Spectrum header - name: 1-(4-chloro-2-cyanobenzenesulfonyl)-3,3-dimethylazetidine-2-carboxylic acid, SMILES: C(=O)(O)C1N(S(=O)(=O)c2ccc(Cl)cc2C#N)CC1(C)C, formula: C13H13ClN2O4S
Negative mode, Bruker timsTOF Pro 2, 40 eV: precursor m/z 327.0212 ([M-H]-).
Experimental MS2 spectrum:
199.958 (39), 151.006 (40), 135.995 (319), 99.046 (999)
Collision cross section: 169.4
